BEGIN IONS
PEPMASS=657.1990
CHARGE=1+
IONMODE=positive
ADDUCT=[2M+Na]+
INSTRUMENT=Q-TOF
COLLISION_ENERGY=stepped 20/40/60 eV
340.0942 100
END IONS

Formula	C15H16ClN5O
Smiles	O=C(Cn1cnnn1)N1CC2(CCCC2)c2cccc(Cl)c21
